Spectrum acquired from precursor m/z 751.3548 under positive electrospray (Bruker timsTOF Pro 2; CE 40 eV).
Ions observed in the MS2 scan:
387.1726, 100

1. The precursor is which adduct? [2M+Na]+
2. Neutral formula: C19H28N2O3S
3. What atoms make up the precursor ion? C38H56N4NaO6S2+
